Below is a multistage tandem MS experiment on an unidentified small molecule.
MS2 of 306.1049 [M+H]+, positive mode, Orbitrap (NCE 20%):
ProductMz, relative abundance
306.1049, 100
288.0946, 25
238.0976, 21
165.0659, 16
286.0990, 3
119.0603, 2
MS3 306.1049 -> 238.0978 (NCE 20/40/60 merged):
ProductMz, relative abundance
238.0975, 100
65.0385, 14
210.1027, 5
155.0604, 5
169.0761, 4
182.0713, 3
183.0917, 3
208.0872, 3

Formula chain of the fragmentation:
C15H14F2N3O2+ -(CH2F2O)-> C14H12N3O+
1. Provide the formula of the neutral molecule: C15H13F2N3O2
2. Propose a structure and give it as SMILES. O=C(Nc1ccc(OC(F)F)cc1)c1cc2c(nn1)CCC2
